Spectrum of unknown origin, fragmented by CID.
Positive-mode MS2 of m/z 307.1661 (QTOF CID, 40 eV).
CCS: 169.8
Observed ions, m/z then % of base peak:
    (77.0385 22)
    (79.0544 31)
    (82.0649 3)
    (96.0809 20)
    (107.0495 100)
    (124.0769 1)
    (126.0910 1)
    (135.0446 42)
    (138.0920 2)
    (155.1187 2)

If [M+H]+ is correct, the neutral compound is 307.1661 - 1.0073 = 306.1588 Da.
Elemental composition C16H22N2O4 (+2.8 ppm, RDBE 7), picked from 25 formulas within 10 ppm.
Explaining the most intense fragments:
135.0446 C8H7O2+, loss of C8H16N2O2
107.0495 C7H7O+, loss of C9H16N2O3
96.0809 C6H10N+, loss of C10H13NO4
79.0544 C6H7+, loss of C10H16N2O4
77.0385 C6H5+, loss of C10H18N2O4
Substructure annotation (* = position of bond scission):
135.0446 *C(=O)c1ccoc1C1CC1
107.0495 *c1ccoc1C1CC1
Annotation: CNC(=O)CC1(O)CCCN(C(=O)c2ccoc2C2CC2)C1, C16H22N2O4
